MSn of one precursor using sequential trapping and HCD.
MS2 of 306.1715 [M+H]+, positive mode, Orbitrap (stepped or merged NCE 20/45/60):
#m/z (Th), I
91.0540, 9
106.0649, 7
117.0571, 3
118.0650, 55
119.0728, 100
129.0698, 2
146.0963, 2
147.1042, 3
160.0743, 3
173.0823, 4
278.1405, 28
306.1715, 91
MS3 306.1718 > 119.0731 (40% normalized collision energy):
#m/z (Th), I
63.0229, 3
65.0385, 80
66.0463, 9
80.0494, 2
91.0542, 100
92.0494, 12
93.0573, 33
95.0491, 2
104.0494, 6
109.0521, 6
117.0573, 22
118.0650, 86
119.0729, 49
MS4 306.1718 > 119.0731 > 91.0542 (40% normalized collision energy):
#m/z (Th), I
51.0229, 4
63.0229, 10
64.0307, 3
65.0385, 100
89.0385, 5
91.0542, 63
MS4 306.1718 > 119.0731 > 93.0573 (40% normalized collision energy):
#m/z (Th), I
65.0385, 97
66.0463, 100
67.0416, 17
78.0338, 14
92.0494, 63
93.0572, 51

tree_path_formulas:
C18H20N5+ -(C10H11N4)-> C8H9N+ -(CH2N)-> C7H7+
C18H20N5+ -(C10H11N4)-> C8H9N+ -(C2H2)-> C6H7N+
Formula	C18H19N5
Smiles	c1cc(NCc2ccc(C3CCC3)nc2)cc(-c2ncn[nH]2)c1
